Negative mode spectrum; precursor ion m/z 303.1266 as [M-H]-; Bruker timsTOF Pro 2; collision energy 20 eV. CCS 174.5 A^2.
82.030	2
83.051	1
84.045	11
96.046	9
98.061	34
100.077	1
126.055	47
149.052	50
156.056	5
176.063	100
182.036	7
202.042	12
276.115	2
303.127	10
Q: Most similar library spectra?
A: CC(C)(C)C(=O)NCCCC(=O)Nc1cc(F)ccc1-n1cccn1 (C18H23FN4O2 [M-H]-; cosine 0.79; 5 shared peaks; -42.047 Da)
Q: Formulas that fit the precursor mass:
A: C15H17FN4O2 (+1.1 ppm), C10H20F4N4S (-2.0 ppm), C8H14F2N10O (+6.1 ppm), C13H16F4N4 (+9.1 ppm); 36 CHNOPSFCl formulas within 10 ppm
Q: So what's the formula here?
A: C15H17FN4O2
Q: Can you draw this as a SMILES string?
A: O=C(NCC1CC(O)C1)Nc1cnn(-c2ccccc2F)c1
Q: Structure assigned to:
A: 1-[1-(2-fluorophenyl)-1H-pyrazol-4-yl]-3-[(3-hydroxycyclobutyl)methyl]urea
